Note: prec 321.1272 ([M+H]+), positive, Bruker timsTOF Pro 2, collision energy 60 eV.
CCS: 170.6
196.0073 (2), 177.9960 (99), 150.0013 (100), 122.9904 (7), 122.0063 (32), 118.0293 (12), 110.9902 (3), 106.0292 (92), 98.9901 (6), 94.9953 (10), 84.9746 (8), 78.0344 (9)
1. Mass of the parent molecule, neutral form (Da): 320.1195
2. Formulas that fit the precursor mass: C16H20N2O3S (+1.4 ppm), C13H18F6O2 (-3.7 ppm), C11H20F4N2O2S (+5.5 ppm), C11H18F2N6OS (-9.9 ppm); 55 CHNOPSFCl formulas within 10 ppm
3. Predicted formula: C16H20N2O3S
4. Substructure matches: amide; piperidine; furan; thiazole
5. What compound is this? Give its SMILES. CCCOC1CCCN(C(=O)c2csc(-c3ccoc3)n2)C1
6. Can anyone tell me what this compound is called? 1-[2-(furan-3-yl)-1,3-thiazole-4-carbonyl]-3-propoxypiperidine
